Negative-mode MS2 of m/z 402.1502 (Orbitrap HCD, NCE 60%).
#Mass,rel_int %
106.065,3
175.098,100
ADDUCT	[M+Cl]-
CANDIDATE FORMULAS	C20H22FN5O (-0.1 ppm), C17H31F2NOS2 (-1.9 ppm), C23H21N5 (+3.0 ppm), C16H31Cl2N3O2 (+4.0 ppm), C15H31ClN3O3P (+4.5 ppm); 25 CHNOPSFCl formulas within 5 ppm
FORMULA	C20H22FN5O
SMILES	CC(C)c1nnc2ccc(NC(=O)NC3CC(c4cccc(F)c4)C3)cn12
